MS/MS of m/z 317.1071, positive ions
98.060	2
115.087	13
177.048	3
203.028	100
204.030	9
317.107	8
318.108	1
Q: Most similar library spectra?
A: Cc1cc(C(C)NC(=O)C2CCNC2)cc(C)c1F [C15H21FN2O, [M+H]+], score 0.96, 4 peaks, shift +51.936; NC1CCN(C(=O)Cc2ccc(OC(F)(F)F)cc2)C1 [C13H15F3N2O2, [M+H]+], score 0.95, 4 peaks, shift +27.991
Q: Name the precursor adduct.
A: [M+H]+
Q: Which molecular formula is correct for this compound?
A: C15H16N4O2S
Q: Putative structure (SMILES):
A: C(=O)(Nc1cc(-c2ccccc2)ns1)NC1CCC(=O)NC1
Q: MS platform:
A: Bruker timsTOF Pro 2
Q: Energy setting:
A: 20 eV
Q: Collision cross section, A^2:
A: 197.5
